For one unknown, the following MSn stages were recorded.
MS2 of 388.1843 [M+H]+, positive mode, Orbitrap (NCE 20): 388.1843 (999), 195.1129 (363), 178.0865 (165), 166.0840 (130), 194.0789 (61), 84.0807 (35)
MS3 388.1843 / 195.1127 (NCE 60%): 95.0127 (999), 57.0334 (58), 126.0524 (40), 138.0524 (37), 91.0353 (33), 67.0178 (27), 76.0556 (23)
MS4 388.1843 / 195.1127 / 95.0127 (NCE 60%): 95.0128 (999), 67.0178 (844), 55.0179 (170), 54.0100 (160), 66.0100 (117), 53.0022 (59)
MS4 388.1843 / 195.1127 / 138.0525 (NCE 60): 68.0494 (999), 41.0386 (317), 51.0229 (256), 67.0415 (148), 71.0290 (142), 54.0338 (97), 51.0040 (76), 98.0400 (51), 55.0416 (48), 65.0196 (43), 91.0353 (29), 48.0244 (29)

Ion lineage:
C18H25F3N3O3+, minus C8H10F3NO gives C10H15N2O2+, minus C5H12N2 gives C5H3O2+
Predicted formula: C18H24F3N3O3. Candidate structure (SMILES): O=C(NC1CCN(C(=O)c2ccoc2)CC1)C1CCCN(CC(F)(F)F)C1.
